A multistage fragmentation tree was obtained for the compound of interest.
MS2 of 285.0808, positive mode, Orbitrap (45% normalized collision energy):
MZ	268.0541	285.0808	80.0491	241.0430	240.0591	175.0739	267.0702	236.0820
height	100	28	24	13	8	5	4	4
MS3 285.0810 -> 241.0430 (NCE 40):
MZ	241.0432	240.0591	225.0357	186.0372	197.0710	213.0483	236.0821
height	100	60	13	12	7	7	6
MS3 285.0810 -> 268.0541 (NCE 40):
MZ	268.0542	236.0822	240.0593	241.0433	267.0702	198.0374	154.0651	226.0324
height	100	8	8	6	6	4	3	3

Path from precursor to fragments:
C14H13N4OS+ -(CH4N2)-> C13H9N2OS+
C14H13N4OS+ -(H3N)-> C14H10N3OS+
1. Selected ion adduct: [M+H]+
2. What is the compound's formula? C14H12N4OS
3. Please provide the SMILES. Cc1ccc2[nH]c(N)nc(=O)c2c1Sc1ccncc1
4. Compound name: Nolatrexed
